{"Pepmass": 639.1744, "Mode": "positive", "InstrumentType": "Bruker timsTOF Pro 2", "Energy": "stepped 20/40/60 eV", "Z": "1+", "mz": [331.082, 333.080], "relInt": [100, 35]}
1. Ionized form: [2M+Na]+
2. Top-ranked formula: C15H17ClN2O3
